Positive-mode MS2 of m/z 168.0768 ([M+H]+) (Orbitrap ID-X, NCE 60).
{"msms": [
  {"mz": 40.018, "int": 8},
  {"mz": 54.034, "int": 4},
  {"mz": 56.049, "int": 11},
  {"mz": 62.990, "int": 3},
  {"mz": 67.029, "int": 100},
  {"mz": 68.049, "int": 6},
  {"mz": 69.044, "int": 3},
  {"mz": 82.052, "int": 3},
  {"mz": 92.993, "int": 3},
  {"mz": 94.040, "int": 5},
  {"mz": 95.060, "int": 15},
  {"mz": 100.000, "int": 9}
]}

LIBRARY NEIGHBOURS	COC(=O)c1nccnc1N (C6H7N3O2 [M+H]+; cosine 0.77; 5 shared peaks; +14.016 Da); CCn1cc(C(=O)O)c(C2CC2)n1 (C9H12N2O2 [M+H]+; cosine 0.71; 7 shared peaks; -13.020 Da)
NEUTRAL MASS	167.0695
CANDIDATE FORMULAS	C7H9N3O2 (+0.3 ppm)
FORMULA	C7H9N3O2
FRAGMENTS	94.040 C4H4N3+
RDBE	5
GROUPS	carboxylic acid
NAME	6-(ethylamino)pyrazine-2-carboxylic acid
SMILES	CCNc1cncc(C(=O)O)n1
